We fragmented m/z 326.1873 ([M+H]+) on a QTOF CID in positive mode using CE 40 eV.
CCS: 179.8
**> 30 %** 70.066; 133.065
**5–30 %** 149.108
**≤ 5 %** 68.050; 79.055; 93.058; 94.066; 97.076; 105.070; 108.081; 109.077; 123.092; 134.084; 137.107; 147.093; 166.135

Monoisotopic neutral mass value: 325.1790
Assign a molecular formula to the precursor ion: C19H24N3O2+
What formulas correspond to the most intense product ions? 166.135 C9H16N3+, 149.108 C9H13N2+, 133.065 C9H9O+, 70.066 C4H8N+
Which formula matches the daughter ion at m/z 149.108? C9H13N2+
The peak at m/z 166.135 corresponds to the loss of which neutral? C10H8O2
Diagnostic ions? 70.066 = pyrrolinium (proline/pyrrolidine immonium)
Anyone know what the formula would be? C19H23N3O2
Notes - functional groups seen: amide; benzene ring; pyrrolidine; pyrazole
Proposed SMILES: Cc1n[nH]c(C)c1C1CCCN1C(=O)Cc1ccc2c(c1)CCO2
